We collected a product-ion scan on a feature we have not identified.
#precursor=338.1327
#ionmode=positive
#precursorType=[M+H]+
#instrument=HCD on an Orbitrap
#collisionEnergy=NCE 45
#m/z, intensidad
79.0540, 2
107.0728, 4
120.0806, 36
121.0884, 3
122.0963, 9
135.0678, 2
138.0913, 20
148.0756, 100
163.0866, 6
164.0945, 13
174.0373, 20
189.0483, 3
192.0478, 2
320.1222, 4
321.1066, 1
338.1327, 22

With [M+H]+ as the ion type, we get M = 338.1327 - 1.0073 = 337.1254.
Taking C19H19N3OS from the 29 candidates at 5 ppm (+1.6 ppm error, RDBE 12).
Fragment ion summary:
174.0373 C10H8NS+, loss of C9H12N2O
164.0945 C9H12N2O+, loss of C10H8NS
163.0866 C9H11N2O+, loss of C10H9NS
148.0756 C9H10NO+, loss of C10H10N2S
122.0963 C8H12N+, loss of C11H8N2OS
120.0806 C8H10N+, loss of C11H10N2OS
107.0728 C7H9N+, loss of C12H11N2OS
For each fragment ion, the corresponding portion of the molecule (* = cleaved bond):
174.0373 *Cc1cncc(-c2cccs2)c1
164.0945 *NC(=O)c1cccc(N(C)C)c1
163.0866 *NC(=O)c1cccc(N(C)C)c1
148.0756 *C(=O)c1cccc(N(C)C)c1
Verdict: CN(C)c1cccc(C(=O)NCc2cncc(-c3cccs3)c2)c1 (formula C19H19N3OS).
